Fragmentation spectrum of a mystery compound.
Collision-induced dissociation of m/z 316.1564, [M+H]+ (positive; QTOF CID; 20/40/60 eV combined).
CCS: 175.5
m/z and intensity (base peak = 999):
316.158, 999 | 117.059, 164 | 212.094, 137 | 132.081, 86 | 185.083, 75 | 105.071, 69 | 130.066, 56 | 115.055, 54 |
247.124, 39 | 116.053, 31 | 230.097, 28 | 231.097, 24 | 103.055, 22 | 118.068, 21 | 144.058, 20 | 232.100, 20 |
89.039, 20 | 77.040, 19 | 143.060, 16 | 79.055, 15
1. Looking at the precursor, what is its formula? C19H18N5+
2. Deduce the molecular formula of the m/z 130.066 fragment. C9H8N+
3. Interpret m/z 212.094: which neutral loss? C8H8
4. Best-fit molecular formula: C19H17N5
5. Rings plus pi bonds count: 14
6. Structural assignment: Cc1nnc2c3ccccc3c(N3CCc4ccccc4C3)nn12
